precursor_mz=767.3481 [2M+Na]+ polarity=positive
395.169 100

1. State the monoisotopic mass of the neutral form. 372.1798
2. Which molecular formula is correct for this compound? C19H24N4O4
3. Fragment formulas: 395.169 C19H24N4NaO4+
4. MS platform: Bruker timsTOF Pro 2
5. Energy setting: 20/40/60 eV combined
6. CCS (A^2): 281.1
